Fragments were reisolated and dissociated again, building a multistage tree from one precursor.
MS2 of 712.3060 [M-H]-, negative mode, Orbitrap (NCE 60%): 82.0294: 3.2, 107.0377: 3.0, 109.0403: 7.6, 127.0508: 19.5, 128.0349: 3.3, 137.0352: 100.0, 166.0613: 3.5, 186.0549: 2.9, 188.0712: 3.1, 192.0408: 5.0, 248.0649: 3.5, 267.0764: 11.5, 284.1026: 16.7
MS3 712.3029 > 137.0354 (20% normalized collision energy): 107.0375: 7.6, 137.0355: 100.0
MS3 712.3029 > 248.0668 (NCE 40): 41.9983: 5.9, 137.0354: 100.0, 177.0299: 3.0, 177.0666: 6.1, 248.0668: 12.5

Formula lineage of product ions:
C32H42N9O10- -(C26H37N7O8)-> C6H5N2O2-
C32H42N9O10- -(C21H32N6O6)-> C11H10N3O4-
{"formula": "C32H43N9O10", "name": "RETF", "smiles": "CC(=O)NC(CCCN=C(N)N)C(=O)NC(CCC(=O)O)C(=O)NC(C(=O)NC(Cc1ccccc1)C(=O)Nc1ccc([N+](=O)[O-])cc1)C(C)O"}
